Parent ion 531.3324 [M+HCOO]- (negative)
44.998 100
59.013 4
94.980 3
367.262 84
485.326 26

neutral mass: 486.3345
formula: C30H46O5
smiles: CC(CC(O)C(O)C(C)(C)O)C1=C2C=CC3C4(C)CCC(=O)C(C)(C)C4CCC3(C)C2(C)CC1=O
name: 11-Anhydro-16-oxoalisol A
instrument: Orbitrap ID-X
collision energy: 30% (normalized)
